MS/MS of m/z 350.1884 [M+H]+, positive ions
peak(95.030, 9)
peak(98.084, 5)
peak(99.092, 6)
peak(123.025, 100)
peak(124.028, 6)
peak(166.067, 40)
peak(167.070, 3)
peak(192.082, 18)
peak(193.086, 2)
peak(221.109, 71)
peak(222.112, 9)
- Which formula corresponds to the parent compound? C18H24FN3O3
- Ring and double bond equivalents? 8
- Resolved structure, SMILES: O=C(CN1CCN(C(=O)c2cccc(F)c2)CC1)NCC1CCCO1
- Which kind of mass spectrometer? Bruker timsTOF Pro 2
- Energy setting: 40 eV
- Collision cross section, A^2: 194.4
